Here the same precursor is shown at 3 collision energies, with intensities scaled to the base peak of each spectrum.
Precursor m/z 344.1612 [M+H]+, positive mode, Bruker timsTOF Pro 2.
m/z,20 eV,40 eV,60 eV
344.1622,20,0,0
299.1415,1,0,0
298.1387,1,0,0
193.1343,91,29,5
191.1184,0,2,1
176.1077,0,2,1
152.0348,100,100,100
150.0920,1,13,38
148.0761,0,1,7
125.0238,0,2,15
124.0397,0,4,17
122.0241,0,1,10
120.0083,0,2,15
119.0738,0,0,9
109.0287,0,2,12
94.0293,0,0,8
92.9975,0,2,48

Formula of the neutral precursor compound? C18H21N3O4. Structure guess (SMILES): COc1cccc(N2CCN(C(=O)c3c[nH]c(=O)cc3OC)CC2)c1.
